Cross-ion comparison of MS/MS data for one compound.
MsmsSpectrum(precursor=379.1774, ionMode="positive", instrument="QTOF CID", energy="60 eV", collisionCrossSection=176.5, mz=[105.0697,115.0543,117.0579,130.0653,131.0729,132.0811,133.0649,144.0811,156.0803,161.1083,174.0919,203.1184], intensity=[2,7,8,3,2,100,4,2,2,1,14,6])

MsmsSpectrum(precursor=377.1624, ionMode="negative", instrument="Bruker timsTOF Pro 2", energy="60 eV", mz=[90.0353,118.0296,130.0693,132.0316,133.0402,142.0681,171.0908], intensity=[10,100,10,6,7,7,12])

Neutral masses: 378.1701 from 379.1774 as [M+H]+; 378.1697 from 377.1624 as [M-H]-.
1. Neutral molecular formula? C21H22N4O3
2. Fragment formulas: from the [M-H]- precursor, 171.0908 C11H11N2-, 142.0681 C10H8N-, 133.0402 C7H5N2O-, 118.0296 C7H4NO-, 90.0353 C6H4N-
3. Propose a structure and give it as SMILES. COc1ccccc1-c1nnc(CN2CCc3c(cccc3NC(C)=O)C2)o1
